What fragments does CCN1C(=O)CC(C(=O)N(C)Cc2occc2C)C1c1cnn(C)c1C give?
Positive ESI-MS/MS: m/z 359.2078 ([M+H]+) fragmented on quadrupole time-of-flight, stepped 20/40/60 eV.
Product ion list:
95.0498 (92), 109.0767 (11), 133.0769 (10), 135.0926 (21), 152.1191 (21), 161.0725 (17), 163.0875 (10), 189.1037 (13), 206.1294 (26), 234.1246 (100), 263.1398 (12)
